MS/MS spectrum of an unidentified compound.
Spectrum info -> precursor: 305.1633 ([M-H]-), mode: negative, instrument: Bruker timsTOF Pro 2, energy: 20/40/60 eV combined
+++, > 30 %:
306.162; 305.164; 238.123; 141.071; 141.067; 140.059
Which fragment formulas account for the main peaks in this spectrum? 141.067 C6H9N2O2-; 140.059 C6H8N2O2-. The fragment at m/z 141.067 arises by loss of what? C9H12N2O. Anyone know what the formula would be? C15H22N4O3. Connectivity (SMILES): CC(C)C(NC(=O)C1CCCC(=O)N1)c1nc(C2CC2)no1. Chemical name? (2R)-N-[1-(3-cyclopropyl-1,2,4-oxadiazol-5-yl)-2-methylpropyl]-6-oxopiperidine-2-carboxamide.
